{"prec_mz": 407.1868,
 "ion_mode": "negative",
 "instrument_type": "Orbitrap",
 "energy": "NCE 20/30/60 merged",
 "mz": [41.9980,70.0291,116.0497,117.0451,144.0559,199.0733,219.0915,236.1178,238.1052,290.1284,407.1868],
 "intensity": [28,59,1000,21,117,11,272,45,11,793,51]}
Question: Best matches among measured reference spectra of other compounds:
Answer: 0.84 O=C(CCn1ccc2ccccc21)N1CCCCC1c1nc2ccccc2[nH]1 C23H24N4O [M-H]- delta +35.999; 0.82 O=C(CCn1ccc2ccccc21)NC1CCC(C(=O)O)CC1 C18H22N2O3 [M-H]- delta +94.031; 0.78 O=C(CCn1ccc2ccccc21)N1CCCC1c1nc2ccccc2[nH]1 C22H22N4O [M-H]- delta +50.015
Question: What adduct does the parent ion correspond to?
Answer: [M-H]-
Question: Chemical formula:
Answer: C26H24N4O
Question: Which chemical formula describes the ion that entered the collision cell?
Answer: C26H23N4O-
Question: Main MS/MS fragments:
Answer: 290.1284 C18H16N3O-; 219.0915 C15H11N2-; 116.0497 C8H6N-
Question: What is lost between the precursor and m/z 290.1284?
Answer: C8H7N
Question: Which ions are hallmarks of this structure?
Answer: 41.9980 = cyanate
Question: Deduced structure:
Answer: O=C(CCn1ccc2ccccc21)NC(Cc1ccccc1)c1nc2ccccc2[nH]1
